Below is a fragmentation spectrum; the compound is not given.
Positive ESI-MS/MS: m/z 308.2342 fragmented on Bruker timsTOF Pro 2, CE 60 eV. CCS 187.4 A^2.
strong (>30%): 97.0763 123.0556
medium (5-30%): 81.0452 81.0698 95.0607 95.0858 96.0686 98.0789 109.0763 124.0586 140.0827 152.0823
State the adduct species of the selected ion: [M+H]+. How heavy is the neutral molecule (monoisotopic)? 307.2260. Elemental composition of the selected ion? C17H30N3O2+. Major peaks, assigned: 123.0556 C6H7N2O+, 97.0763 C5H9N2+, 81.0452 C4H5N2+. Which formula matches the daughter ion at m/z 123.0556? C6H7N2O+. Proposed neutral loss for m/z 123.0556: C11H23NO. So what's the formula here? C17H29N3O2. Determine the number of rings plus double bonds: 5. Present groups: amide, alcohol, pyrazole. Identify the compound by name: N-[(4-tert-butyl-1-hydroxycyclohexyl)methyl]-1,3-dimethyl-1H-pyrazole-5-carboxamide. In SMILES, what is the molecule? Cc1cc(C(=O)NCC2(O)CCC(C(C)(C)C)CC2)n(C)n1.
